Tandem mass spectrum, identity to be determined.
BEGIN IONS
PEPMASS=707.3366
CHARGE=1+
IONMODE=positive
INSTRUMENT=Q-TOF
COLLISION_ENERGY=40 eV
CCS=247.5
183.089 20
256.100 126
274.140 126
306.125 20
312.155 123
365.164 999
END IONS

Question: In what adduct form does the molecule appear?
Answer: [2M+Na]+
Question: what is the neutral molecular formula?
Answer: C15H26N4O3S
Question: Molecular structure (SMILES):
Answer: CCCN(CCC)S(=O)(=O)N1CCN(C(=O)c2ccc[nH]2)CC1
